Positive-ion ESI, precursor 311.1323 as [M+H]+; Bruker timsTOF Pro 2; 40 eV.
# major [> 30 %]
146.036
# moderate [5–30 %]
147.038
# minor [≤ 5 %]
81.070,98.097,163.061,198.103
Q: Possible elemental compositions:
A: C16H20ClFN2O (+0.7 ppm), C14H16F2N4O2 (+2.9 ppm), C8H18F4N4O4 (-4.5 ppm), C13H18N4O5 (-8.7 ppm); 36 CHNOPSFCl formulas within 10 ppm
Q: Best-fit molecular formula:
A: C14H16F2N4O2
Q: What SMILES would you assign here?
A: n12ncccc1c(C(=O)NC1CCCCC1OC(F)F)cn2
